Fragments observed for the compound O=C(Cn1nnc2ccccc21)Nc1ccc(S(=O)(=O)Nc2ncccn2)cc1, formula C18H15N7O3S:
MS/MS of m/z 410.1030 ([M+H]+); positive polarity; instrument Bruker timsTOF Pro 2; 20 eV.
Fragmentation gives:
m=132.045 h=0.08; m=195.092 h=0.10; m=196.007 h=0.10; m=223.087 h=0.12; m=227.093 h=0.08; m=287.050 h=0.06; m=291.054 h=0.05; m=315.055 h=1.00; m=317.054 h=0.08; m=354.103 h=0.22; m=382.098 h=0.35; m=410.104 h=0.47
